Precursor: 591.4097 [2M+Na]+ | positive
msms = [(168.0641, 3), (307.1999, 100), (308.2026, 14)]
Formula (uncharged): C15H28N2O3. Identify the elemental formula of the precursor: C30H56N4NaO6+. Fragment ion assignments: 307.1999 C15H28N2NaO3+. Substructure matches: methoxy, urea, piperidine. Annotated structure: COCC(COC)NC(=O)N1CCC(C2CCC2)CC1. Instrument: Bruker timsTOF Pro 2. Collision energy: 40 eV. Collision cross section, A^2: 258.2.
